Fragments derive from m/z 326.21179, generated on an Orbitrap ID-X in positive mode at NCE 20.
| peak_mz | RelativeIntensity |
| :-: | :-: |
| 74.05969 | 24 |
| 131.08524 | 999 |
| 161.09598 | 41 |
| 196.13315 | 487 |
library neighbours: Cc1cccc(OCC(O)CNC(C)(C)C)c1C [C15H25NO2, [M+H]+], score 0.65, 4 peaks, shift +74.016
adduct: [M+H]+
neutral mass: 325.2042
formula: C21H27NO2
groups: alcohol; secondary amine; benzene ring
smiles: CCc1ccccc1OCC(O)CNC1CCCc2ccccc21
